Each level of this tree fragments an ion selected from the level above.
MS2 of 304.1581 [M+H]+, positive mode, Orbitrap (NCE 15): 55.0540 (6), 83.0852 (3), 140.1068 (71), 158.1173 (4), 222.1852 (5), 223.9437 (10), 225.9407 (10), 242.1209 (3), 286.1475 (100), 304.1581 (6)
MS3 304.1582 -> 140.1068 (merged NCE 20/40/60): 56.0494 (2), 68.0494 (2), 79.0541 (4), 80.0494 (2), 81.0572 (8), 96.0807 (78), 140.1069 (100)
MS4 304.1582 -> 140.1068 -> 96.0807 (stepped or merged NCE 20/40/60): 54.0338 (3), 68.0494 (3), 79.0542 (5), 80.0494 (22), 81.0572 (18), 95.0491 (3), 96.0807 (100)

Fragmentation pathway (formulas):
C14H26NO4S+ -(C6H12O3S)-> C8H14NO+ -(C2H4O)-> C6H10N+
Molecular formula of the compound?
C14H25NO4S
Enter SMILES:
O=C(O)CCC1CCCN(S(=O)(=O)CCC2CCC2)C1
